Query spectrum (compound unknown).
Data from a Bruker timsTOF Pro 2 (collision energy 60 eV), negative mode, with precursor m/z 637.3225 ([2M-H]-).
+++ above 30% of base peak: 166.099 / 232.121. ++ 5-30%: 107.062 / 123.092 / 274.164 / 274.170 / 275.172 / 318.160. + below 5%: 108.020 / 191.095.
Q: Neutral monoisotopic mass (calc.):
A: 319.1644
Q: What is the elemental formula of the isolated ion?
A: C30H41N10O6-
Q: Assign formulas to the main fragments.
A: 274.170 C14H20N5O-, 232.121 C11H14N5O-, 166.099 C8H12N3O-
Q: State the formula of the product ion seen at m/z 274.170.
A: C14H20N5O-
Q: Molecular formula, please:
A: C15H21N5O3
Q: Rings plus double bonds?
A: 8
Q: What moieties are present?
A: carboxylic acid; amide; pyrazole
Q: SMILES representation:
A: CC(C)(C)c1cc(C(=O)Nc2ccn(C(C)(C)C(=O)O)n2)[nH]n1
Q: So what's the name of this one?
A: 2-[3-(3-tert-butyl-1H-pyrazole-5-amido)-1H-pyrazol-1-yl]-2-methylpropanoic acid
